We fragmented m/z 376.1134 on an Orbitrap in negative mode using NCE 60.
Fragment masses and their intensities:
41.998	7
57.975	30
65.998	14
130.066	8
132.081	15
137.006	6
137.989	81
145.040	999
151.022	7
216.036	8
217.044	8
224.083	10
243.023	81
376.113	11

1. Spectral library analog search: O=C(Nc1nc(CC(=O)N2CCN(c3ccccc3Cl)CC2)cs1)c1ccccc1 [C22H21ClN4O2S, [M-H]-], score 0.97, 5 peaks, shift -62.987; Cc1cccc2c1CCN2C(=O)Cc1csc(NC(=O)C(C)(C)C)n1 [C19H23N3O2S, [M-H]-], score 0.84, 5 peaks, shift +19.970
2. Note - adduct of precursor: [M-H]-
3. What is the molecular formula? C21H19N3O2S
4. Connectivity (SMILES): O=C(Nc1nc(CC(=O)N2CCCc3ccccc32)cs1)c1ccccc1
